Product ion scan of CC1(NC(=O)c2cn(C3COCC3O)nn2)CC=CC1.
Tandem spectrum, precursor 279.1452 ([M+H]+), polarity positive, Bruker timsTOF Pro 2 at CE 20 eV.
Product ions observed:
mz	rel_int	assignment
69.0335	21	C4H5O+
81.0700	99	C6H9+
85.0399	100
87.0441	145	C4H7O2+
154.0504	88
171.0770	118
182.0567	133	C7H8N3O3+
199.0832	999	C7H11N4O3+
279.1455	96	C13H19N4O3+
Ion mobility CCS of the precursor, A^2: 167.7
